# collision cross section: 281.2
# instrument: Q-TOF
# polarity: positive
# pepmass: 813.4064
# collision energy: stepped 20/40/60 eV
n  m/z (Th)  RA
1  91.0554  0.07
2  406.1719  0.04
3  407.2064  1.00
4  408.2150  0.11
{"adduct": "[2M+H]+", "formula": "C23H26N4O3", "precursor_ion": "C46H53N8O6+", "diagnostic_ions": "91.0554 = benzyl/tropylium", "name": "6-[3-(1-benzyl-3,5-dimethyl-1H-pyrazol-4-yl)morpholine-4-carbonyl]-1-methyl-1,2-dihydropyridin-2-one", "smiles": "Cc1nn(Cc2ccccc2)c(C)c1C1COCCN1C(=O)c1cccc(=O)n1C"}
